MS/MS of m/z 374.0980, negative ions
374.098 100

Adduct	[M-H]-
Neutral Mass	375.1053
Candidate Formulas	C18H18FN3O3S (0.0 ppm), C11H26N3O5PS2 (+0.3 ppm), C29H13N (+1.3 ppm), C23H15F2NO2 (-4.8 ppm); 61 CHNOPSFCl formulas within 5 ppm
Formula	C18H18FN3O3S
Precursor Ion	C18H17FN3O3S-
Groups	lactam, sulfonamide, benzene ring, pyridine, pyrrolidine, aryl fluoride
Smiles	O=C1CCc2cc(S(=O)(=O)N3CCCC3c3cccnc3)c(F)cc2N1
Instrument	Orbitrap ID-X
Collision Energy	NCE 20%
